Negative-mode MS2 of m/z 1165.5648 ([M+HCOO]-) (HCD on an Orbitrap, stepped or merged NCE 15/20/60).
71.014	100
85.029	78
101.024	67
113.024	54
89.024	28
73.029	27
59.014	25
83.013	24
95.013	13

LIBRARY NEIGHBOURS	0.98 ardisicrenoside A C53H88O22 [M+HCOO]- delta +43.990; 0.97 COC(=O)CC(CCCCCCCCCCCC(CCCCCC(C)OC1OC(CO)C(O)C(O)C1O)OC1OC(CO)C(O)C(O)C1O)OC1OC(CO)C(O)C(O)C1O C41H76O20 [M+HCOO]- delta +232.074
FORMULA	C54H88O24
PRECURSOR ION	C55H89O26-
DIAGNOSTIC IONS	113.024 = hexuronic-acid or hexose ring fragment, 59.014 = acetate or sugar cross-ring ion
NP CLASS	Terpenoids > Triterpenoids
SMILES	C1(O)C(O)COC(OC2C(OC3COC(OC4CCC5(C)C(CCC6(C)C5CCC57OC(O)C8(C(O)CC65C)C(OC(C)=O)CC(C)(C)CC87)C4(C)C)C(OC4OC(CO)C(O)C(O)C4O)C3O)OC(CO)C(O)C2O)C1O
REPORTED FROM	Anagallis arvensis
